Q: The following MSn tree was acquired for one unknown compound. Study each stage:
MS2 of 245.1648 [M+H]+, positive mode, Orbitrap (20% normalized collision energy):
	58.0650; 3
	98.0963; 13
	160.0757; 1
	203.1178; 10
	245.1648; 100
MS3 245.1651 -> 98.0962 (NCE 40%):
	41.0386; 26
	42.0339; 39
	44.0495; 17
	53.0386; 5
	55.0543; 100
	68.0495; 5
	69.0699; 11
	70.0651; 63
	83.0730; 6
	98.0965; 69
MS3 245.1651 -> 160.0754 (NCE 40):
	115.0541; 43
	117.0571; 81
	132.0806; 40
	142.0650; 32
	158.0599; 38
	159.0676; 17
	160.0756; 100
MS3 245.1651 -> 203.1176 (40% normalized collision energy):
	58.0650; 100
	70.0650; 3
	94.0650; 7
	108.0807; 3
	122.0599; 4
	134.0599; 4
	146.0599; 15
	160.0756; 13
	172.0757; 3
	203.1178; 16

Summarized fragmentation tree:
C15H21N2O+ -(C9H9NO)-> C6H12N+
C15H21N2O+ -(C5H11N)-> C10H10NO+
C15H21N2O+ -(C3H6)-> C12H15N2O+
Formula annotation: C15H20N2O
Annotation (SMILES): C=CCCN1CC2CC(C1)c1cccc(=O)n1C2
Which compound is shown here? Rhombifoline
Which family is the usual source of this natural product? Fabaceae
